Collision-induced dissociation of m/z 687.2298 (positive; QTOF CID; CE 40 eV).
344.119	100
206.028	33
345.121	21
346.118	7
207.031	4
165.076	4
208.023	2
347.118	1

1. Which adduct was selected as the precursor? [2M+H]+
2. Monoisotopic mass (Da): 343.1103
3. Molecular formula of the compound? C16H17N5O2S
4. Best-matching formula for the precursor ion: C32H35N10O4S2+
